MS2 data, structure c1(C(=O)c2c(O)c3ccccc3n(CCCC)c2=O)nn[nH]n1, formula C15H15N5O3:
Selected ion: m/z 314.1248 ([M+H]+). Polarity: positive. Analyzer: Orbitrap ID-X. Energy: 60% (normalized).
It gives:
peak_mz:
57.0695; 92.0490; 95.0487; 120.0439; 145.0518; 188.0337; 202.0496; 206.0446
rel_int:
175; 359; 101; 1000; 169; 136; 521; 582
ion:
C4H9+; -; -; -; -; C10H6NO3+; C11H8NO3+; C11H4N5+
